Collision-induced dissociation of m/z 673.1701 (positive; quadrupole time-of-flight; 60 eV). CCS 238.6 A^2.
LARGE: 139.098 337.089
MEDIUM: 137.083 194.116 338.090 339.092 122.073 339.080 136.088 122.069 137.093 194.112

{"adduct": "[2M+H]+", "formula": "C15H17ClN4OS", "fragments": "337.089 C15H18ClN4OS+; 139.098 C6H11N4+; 137.083 C6H9N4+; 122.069 C6H8N3+", "groups": "amide, thioether, benzene ring, aryl chloride", "smiles": "CC(Sc1ccc(Cl)cc1)C(=O)NCc1nnc2n1CCC2"}
